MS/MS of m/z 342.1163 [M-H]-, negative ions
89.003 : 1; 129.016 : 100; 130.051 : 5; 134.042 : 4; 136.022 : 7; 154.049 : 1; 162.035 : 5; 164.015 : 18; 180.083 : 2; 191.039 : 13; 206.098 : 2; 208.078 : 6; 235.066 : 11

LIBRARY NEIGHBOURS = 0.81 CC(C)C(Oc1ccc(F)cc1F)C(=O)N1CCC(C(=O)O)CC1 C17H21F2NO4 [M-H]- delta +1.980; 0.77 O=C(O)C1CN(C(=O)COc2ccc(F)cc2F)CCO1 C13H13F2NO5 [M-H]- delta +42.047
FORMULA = C16H19F2NO5
FRAGMENTS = 208.078 C11H11FNO2-; 191.039 C10H6FNO2-; 164.015 C8H3FNO2-; 130.051 C5H8NO3-; 129.016 C6H3F2O-
SMILES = CC(C)C(Oc1ccc(F)cc1F)C(=O)N1CCOC(C(=O)O)C1
NAME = 4-[2-(2,4-difluorophenoxy)-3-methylbutanoyl]morpholine-2-carboxylic acid
INSTRUMENT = Bruker timsTOF Pro 2
COLLISION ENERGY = 40 eV
CCS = 175.2
